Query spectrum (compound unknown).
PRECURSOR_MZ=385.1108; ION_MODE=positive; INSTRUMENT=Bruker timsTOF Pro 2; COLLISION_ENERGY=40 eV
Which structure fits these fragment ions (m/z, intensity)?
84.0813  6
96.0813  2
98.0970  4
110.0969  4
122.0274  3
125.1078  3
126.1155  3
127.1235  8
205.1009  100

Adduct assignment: [M+H]+. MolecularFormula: C16H21ClN4O3S. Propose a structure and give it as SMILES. CS(=O)(=O)NCC1CCCCN1Cc1nc(-c2ccc(Cl)cc2)no1.
